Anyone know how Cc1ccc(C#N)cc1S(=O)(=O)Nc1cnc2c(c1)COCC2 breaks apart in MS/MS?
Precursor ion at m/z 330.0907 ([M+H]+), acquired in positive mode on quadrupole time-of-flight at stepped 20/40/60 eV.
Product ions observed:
tall [over 30%]: 330.0915 [C16H16N3O3S+], 150.0801 [C8H10N2O+], 93.0581 [C6H7N+]. medium [5 to 30%]: 120.0692 [C7H8N2+]. short [up to 5%]: 92.0502 [C6H6N+].
